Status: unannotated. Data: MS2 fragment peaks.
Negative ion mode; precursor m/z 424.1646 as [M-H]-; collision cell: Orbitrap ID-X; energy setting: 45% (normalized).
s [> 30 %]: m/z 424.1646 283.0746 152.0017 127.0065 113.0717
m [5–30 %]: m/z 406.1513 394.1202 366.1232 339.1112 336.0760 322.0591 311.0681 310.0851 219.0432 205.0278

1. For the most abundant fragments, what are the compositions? 366.1232 C18H17ClN7-, 339.1112 C17H16ClN6-, 336.0760 C16H11ClN7-, 322.0591 C15H9ClN7-, 205.0278 C9H6ClN4-, 127.0065 C5H4ClN2-
2. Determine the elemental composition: C21H24ClN7O
3. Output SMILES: CC(C)(O)CNc1ncc(-c2ccnc(Nc3ccnc(Cl)c3)n2)c(CC2CC2)n1
4. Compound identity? Vps34-IN-1
